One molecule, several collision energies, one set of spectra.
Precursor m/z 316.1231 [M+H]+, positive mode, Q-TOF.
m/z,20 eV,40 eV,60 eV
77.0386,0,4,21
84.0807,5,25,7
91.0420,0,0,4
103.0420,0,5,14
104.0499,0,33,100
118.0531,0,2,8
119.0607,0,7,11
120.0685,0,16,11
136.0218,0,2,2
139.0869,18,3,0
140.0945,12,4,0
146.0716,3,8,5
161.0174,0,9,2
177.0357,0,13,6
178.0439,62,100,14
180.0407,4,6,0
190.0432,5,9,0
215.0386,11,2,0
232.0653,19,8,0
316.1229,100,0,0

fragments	232.0653 C10H10N5S+; 178.0439 C8H8N3S+; 139.0869 C7H11N2O+; 120.0685 C7H8N2+; 119.0607 C7H7N2+; 77.0386 C6H5+
formula	C15H17N5OS
smiles	CC(C)Cc1nc(CSc2nnc(-c3ccccc3)[nH]2)no1
name	5-(2-methylpropyl)-3-{[(5-phenyl-4H-1,2,4-triazol-3-yl)sulfanyl]methyl}-1,2,4-oxadiazole
